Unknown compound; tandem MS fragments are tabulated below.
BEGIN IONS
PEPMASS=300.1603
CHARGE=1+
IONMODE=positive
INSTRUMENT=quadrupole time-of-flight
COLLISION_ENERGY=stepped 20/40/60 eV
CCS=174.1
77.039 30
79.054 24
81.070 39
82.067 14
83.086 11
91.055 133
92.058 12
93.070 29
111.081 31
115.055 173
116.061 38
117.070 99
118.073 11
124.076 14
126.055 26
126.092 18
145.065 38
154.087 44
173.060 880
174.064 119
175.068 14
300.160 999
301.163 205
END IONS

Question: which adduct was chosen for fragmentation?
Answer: [M+H]+
Question: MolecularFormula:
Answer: C18H21NO3
Question: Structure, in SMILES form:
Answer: o1cc(C(=O)N2CCC3(CCOC3)C2)c2cc(C)c(C)cc12
